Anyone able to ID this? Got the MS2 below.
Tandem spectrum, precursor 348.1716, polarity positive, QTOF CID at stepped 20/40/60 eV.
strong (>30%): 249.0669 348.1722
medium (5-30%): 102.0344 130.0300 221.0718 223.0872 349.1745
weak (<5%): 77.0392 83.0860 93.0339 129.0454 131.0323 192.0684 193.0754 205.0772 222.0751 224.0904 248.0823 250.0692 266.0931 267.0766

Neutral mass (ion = [M+H]+): 348.1716 - 1.0073 = 347.1643 Da.
There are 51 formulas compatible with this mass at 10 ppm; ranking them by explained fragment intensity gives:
C21H21N3O2 +2.7 ppm, 81%
C11H19F2N9O2 +3.9 ppm, 67%
C14H18FN9O +7.2 ppm, 66%
C13H25N5O4S +4.6 ppm, 65%
With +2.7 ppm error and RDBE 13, C21H21N3O2 fits the fragments better than the alternatives.
Given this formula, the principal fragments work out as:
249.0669 C15H9N2O2+, loss of C6H13N
223.0872 C14H11N2O+, loss of C7H11NO
221.0718 C14H9N2O+, loss of C7H13NO
130.0300 C8H4NO+, loss of C13H18N2O
93.0339 C6H5O+, loss of C15H17N3O
Fragment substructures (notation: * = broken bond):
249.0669 *C(=O)c1nn(-c2ccccc2)c(=O)c2ccccc12
223.0872 *c1nn(-c2ccccc2)c(=O)c2ccccc12
221.0718 *c1nn(-c2ccccc2)c(=O)c2ccccc12
The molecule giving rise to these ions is O=C(NCC1CCCC1)c1nn(-c2ccccc2)c(=O)c2ccccc12 (C21H21N3O2).
